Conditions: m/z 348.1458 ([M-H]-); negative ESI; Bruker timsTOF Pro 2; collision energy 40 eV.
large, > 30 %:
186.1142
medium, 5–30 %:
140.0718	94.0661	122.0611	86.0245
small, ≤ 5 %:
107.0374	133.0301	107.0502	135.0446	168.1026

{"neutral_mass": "349.1525", "formula": "C18H23NO6", "name": "1-[2-(1,3-dioxaindan-5-yl)acetamido]-3-ethoxy-2,2-dimethylcyclobutane-1-carboxylic acid", "smiles": "C1(C)(C)C(OCC)CC1(NC(=O)Cc1ccc2c(c1)OCO2)C(=O)O"}
